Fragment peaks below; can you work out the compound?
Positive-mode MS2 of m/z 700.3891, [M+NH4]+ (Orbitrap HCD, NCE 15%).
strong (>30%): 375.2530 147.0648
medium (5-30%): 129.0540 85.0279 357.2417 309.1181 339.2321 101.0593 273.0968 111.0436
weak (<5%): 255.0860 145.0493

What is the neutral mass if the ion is [M+NH4]+? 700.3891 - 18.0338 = 682.3553 Da.
5 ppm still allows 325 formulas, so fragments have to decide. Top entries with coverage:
C40H50N4O4S 0.0 ppm, 100%
C34H49F3N4O7 -0.1 ppm, 100%
C32H46N10O7 +0.3 ppm, 100%
C36H55FO9S +0.3 ppm, 100%
C35H54O13 -1.7 ppm, 100%
Fragment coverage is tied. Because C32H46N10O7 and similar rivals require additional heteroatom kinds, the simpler C35H54O13 is chosen (-1.7 ppm; RDBE 9).
Fragments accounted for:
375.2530 C23H35O4+, loss of C12H23NO9
357.2417 C23H33O3+, loss of C12H25NO10
147.0648 C6H11O4+, loss of C29H47NO9
129.0540 C6H9O3+, loss of C29H49NO10
85.0279 C4H5O2+, loss of C31H53NO11
NP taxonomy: Terpenoids > Steroids
Which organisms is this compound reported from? Digitalis lanata
Annotation: CC1OC(OC2CCC3(C)C(CCC4C3CCC3(C)C(C5=CC(=O)OC5)CCC43O)C2)C(OC2OC(CO)C(O)C(O)C2O)C(O)C1O, C35H54O13
